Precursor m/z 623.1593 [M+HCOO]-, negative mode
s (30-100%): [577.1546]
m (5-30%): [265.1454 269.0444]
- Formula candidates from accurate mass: C21H35ClO16 (-0.5 ppm), C15H36ClN4O15P (+1.3 ppm), C27H30O14 (-4.3 ppm); 401 CHNOPSFCl formulas within 5 ppm
- Top-ranked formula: C27H30O14
- MS2 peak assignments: 577.1546 C27H29O14-, 269.0444 C15H9O5-
- So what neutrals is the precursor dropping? CH2O2 (formic acid from the adduct) to 577.1546
- Name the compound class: Flavonoid glycosides
- What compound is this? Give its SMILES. CC1OC(Oc2ccc(-c3cc(=O)c4c(O)cc(OC5OC(CO)C(O)C(O)C5O)cc4o3)cc2)C(O)C(O)C1O
- MS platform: Orbitrap ID-X
- Energy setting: NCE 20
